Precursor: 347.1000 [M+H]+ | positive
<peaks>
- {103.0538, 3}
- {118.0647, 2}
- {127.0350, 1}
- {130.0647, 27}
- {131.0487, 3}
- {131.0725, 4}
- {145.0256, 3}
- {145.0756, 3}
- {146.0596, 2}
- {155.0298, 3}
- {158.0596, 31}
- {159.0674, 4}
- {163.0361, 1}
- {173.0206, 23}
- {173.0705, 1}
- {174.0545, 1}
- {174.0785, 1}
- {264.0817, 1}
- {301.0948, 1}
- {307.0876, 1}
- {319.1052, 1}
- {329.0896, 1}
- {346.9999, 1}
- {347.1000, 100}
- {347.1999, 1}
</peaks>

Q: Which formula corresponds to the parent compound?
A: C18H13F3N2O2
Q: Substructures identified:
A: amide; benzene ring; pyridine; furan; trifluoromethyl
Q: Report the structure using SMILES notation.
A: O=C(NCc1ccc(-c2ccco2)nc1)c1cccc(C(F)(F)F)c1
Q: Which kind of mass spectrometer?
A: Orbitrap ID-X
Q: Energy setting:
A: NCE 20/60 merged
